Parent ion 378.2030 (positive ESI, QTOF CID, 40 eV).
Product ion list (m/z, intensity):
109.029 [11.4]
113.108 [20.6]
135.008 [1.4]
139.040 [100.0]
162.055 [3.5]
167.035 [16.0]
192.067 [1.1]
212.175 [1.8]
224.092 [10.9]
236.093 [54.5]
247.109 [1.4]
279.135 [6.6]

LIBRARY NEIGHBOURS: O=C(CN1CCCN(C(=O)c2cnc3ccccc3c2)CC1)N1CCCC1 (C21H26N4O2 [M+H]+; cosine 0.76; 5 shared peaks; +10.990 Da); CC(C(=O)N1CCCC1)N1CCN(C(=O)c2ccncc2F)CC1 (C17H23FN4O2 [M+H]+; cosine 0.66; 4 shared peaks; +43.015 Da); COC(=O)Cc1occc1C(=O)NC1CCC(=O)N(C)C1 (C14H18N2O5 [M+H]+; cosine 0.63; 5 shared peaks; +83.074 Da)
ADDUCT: [M+H]+
NEUTRAL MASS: 377.1951
FORMULA: C19H27N3O5
FRAGMENTS: 236.093 C12H14NO4+; 139.040 C7H7O3+; 113.108 C6H13N2+
RDBE: 8
SMILES: COC(=O)Cc1occc1C(=O)N1CCCN(CC(=O)N2CCCC2)CC1
